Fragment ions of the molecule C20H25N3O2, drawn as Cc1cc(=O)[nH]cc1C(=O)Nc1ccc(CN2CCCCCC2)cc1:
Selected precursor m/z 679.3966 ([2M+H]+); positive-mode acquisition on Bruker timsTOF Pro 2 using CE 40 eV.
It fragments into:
m/z 106.0658 ; intensité 485 [C7H8N+] / 241.0958 ; intensité 743 [C14H13N2O2+] / 241.1023 ; intensité 197 / 340.2006 ; intensité 1000 [C20H26N3O2+].
